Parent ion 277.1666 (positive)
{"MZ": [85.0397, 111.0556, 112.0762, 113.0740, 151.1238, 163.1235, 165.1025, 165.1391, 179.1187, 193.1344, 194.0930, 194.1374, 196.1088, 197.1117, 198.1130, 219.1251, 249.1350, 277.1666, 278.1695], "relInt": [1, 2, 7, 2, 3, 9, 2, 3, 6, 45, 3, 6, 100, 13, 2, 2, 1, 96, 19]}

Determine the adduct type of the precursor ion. [M+H]+. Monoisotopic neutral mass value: 276.1586. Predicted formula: C14H20N4O2. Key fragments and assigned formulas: 196.1088 C9H14N3O2+; 193.1344 C11H17N2O+; 179.1187 C10H15N2O+; 163.1235 C10H15N2+; 112.0762 C6H10NO+. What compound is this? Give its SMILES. Cc1nnc(C2CN(CC3(C#N)CCC3)CC(C)O2)o1. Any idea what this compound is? 1-{[(2R,6R)-2-methyl-6-(5-methyl-1,3,4-oxadiazol-2-yl)morpholin-4-yl]methyl}cyclobutane-1-carbonitrile. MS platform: Bruker timsTOF Pro 2. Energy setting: 20 eV. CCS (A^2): 169.7.
